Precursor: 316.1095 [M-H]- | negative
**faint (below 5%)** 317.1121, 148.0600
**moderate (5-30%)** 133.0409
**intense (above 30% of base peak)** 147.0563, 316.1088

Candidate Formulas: C19H15N3O2 (+1.1 ppm), C9H21F2N5OS2 (+3.8 ppm), C17H20NO3P (-4.1 ppm); 50 CHNOPSFCl formulas within 10 ppm
Formula: C19H15N3O2
Fragments: 147.0563 C8H7N2O-, 133.0409 C7H5N2O-
Groups: amide, nitrile, benzene ring, pyridine
Smiles: Cc1ccn(CC(=O)Nc2cccc3ccccc23)c(=O)c1C#N
Name: 2-(3-cyano-4-methyl-2-oxo-1,2-dihydropyridin-1-yl)-N-(naphthalen-1-yl)acetamide
Instrument: Bruker timsTOF Pro 2
Collision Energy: 20 eV
Ccs: 179.4
